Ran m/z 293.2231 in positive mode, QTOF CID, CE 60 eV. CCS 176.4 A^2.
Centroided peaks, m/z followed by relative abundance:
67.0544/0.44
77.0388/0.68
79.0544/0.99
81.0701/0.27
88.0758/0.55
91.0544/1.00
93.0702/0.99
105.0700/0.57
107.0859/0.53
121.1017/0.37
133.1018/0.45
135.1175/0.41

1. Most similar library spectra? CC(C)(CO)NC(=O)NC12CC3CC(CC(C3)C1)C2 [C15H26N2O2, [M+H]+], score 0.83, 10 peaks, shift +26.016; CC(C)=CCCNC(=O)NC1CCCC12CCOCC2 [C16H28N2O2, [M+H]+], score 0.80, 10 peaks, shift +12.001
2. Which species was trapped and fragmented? [M+H]+
3. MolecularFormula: C17H28N2O2
4. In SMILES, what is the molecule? O=C(CCNC1CC2CC1C1CCCC21)N1CCOCC1
